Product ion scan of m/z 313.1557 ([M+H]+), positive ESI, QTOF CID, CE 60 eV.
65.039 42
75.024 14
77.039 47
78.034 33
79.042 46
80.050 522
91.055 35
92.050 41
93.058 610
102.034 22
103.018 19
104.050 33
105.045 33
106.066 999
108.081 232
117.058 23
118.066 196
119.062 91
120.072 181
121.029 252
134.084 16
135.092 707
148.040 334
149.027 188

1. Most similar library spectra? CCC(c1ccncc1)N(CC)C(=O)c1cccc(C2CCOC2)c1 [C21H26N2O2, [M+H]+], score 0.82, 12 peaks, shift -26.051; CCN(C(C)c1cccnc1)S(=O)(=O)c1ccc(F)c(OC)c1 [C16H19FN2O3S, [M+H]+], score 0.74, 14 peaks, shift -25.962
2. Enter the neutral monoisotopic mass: 312.1474
3. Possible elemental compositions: C18H20N2O3 (+3.3 ppm), C12H22F2N2O5 (-4.0 ppm), C14H26ClFO4 (-6.2 ppm); 37 CHNOPSFCl formulas within 10 ppm
4. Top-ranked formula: C18H20N2O3
5. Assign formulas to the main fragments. 135.092 C8H11N2+, 106.066 C7H8N+, 93.058 C6H7N+
6. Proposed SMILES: CCC(c1ccncc1)N(CC)C(=O)c1cccc(C(=O)O)c1
7. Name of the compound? 3-{ethyl[1-(pyridin-4-yl)propyl]carbamoyl}benzoic acid
